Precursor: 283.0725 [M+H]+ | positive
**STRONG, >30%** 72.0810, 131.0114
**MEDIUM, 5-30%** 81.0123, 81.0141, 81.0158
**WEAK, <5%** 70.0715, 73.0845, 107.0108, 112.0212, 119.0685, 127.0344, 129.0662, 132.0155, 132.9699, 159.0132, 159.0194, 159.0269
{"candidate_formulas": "C10H13F3N2O2S (+0.9 ppm), C8H15F4O4P (+2.9 ppm), C7H11F5N2O4 (+4.7 ppm), C10H11ClN6O2 (+7.2 ppm); 45 CHNOPSFCl formulas within 10 ppm", "formula": "C10H13F3N2O2S", "fragments": "131.0114 C6H2F3+; 72.0810 C4H10N+", "smiles": "CC(C)(CN)NS(=O)(=O)c1cc(F)c(F)c(F)c1", "instrument": "Bruker timsTOF Pro 2", "collision_energy": "60 eV", "ccs": "162.7"}
